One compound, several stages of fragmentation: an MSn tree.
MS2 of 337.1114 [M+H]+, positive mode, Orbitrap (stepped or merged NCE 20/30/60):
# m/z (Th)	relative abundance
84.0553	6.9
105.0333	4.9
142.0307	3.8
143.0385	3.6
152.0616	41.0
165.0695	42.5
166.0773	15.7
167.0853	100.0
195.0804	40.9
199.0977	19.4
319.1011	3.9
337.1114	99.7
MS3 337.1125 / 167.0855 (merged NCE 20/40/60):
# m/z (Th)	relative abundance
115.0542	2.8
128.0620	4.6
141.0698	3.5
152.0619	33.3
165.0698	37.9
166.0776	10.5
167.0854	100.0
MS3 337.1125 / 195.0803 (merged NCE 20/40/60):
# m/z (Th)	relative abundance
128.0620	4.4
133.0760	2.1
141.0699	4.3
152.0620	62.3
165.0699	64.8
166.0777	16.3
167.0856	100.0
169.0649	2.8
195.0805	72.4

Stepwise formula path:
C18H17N4OS+, minus C5H6N4OS gives C13H11+
C18H17N4OS+, minus C4H6N4S gives C14H11O+
Molecular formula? C18H16N4OS. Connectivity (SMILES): Nc1cc(N)nc(SC(C(=O)c2ccccc2)c2ccccc2)n1.
